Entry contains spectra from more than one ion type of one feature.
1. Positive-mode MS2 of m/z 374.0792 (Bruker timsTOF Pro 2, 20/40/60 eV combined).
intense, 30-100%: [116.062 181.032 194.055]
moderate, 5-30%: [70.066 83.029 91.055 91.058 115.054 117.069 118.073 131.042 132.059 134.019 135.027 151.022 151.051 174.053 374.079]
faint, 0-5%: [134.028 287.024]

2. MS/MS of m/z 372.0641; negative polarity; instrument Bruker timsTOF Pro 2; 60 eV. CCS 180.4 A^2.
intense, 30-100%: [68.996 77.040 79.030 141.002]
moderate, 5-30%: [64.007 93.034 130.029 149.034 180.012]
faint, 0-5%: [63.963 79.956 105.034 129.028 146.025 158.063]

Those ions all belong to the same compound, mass 373.0719 from 374.0792 as [M+H]+; 373.0714 from 372.0641 as [M-H]-.
FORMULA: C15H14F3N3O3S
FRAGMENTS: from the [M-H]- precursor, 149.034 C5H4F3N2-; 141.002 C6H5O2S-; 79.030 C4H3N2-; 77.040 C6H5-; 68.996 CF3-
SMILES: Cn1nc(C(F)(F)F)cc1C(=O)NC1CCS(=O)(=O)c2ccccc21
